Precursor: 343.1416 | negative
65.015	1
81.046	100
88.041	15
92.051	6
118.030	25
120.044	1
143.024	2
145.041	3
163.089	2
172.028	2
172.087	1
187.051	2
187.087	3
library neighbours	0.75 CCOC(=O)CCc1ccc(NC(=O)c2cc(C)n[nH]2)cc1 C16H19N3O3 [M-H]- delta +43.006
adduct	[M-H]-
neutral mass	344.1485
formula	C17H20N4O4
groups	carboxylic acid, amide, benzene ring, pyrazole
name	2-{[4-(1-ethyl-3-methyl-1H-pyrazole-5-amido)phenyl]formamido}propanoic acid
smiles	CCn1nc(C)cc1C(=O)Nc1ccc(C(=O)NC(C)C(=O)O)cc1
instrument	Bruker timsTOF Pro 2
collision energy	60 eV
ccs	201.9
